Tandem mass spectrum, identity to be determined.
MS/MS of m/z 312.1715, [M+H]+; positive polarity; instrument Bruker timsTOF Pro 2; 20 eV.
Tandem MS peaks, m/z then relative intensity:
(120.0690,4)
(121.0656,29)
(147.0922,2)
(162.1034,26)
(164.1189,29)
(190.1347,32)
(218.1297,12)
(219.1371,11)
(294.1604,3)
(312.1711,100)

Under [M+H]+, neutral M equals 312.1715 - 1.0073 = 311.1642 Da.
25 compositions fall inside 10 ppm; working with C18H21N3O2 (+2.7 ppm; RDBE 10).
Fragments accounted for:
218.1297 C12H16N3O+, loss of C6H6O
190.1347 C11H16N3+, loss of C7H6O2
164.1189 C9H14N3+, loss of C9H8O2
162.1034 C9H12N3+, loss of C9H10O2
121.0656 C8H9O+, loss of C10H13N3O
120.0690 C7H8N2+, loss of C11H14NO2
Annotation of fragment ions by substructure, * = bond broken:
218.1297 *C(C)C(=O)N1CCC(c2ccncn2)CC1
164.1189 *N1CCC(c2ccncn2)CC1
162.1034 *N1CCC(c2ccncn2)CC1
121.0656 *C(C)Oc1ccccc1
Formula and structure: C18H21N3O2; CC(Oc1ccccc1)C(=O)N1CCC(c2ccncn2)CC1
